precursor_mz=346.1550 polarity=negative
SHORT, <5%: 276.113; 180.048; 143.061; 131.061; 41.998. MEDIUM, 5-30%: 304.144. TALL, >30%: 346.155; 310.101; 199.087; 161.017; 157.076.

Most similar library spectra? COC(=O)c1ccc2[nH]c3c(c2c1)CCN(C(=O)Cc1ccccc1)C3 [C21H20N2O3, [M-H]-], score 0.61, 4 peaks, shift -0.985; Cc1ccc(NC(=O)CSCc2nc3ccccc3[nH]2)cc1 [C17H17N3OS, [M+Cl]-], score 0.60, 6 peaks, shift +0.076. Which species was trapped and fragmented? [M-H]-. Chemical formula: C21H21N3O2. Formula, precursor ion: C21H20N3O2-. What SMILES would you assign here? c1(C)ccc2c(C(=O)NC(C)c3ccccc3)cc(NC(C)=O)cc2n1. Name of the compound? 7-ACETAMIDO-2-METHYL-N-(1-PHENYLETHYL)QUINOLINE-5-CARBOXAMIDE. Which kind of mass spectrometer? Orbitrap ID-X. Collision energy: stepped or merged NCE 20/45/60.
